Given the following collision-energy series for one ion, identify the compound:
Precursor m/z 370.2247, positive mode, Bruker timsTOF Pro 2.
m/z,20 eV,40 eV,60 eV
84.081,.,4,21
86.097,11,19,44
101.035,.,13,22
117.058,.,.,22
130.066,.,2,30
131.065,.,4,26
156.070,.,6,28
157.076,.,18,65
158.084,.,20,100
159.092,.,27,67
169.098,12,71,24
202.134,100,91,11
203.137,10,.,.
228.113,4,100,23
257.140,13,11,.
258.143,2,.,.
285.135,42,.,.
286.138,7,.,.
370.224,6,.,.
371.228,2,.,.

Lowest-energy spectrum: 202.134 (C12H16N3+) on top. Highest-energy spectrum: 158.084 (C10H10N2+) on top.
1. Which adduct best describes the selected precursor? [M+H]+
2. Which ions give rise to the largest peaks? 285.135 C15H17N4O2+, 257.140 C14H17N4O+, 228.113 C13H14N3O+, 202.134 C12H16N3+, 169.098 C8H13N2O2+, 159.092 C10H11N2+, 158.084 C10H10N2+, 157.076 C10H9N2+
3. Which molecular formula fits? C20H27N5O2
4. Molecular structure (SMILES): C1CN(c2cccc3[nH]ccc23)CCN1C(=O)NCC(=O)N1CCCCC1
